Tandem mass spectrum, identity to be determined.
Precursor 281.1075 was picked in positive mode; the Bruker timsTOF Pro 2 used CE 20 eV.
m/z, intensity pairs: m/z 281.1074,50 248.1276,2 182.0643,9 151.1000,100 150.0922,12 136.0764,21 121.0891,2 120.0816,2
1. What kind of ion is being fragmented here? [M+H]+
2. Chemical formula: C12H16N4O2S
3. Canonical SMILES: COc1c(C)cnc(CSc2n[nH]c(=O)n2C)c1C
